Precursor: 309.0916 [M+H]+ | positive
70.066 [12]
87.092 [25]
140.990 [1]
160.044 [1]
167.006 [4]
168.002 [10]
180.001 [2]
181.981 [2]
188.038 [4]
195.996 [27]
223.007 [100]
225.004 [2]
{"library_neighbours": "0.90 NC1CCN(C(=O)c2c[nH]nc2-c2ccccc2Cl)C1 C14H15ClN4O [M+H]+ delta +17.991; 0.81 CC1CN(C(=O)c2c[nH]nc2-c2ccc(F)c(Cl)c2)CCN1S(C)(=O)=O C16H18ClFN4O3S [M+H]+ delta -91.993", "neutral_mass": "308.0840", "candidate_formulas": "C14H14ClFN4O (+1.0 ppm), C16H18Cl2N2 (-1.2 ppm), C10H15F2N4O3P (-2.1 ppm), C11H20ClF3O2S (+6.0 ppm); 67 CHNOPSFCl formulas within 10 ppm", "formula": "C14H14ClFN4O", "precursor_ion": "C14H15ClFN4O+", "fragments": "223.007 C10H5ClFN2O+, 87.092 C4H11N2+, 70.066 C4H8N+", "smiles": "C(=O)(c1c[nH]nc1-c1ccc(F)c(Cl)c1)N1CCC(N)C1", "instrument": "Bruker timsTOF Pro 2", "collision_energy": "40 eV", "ccs": "169.5"}
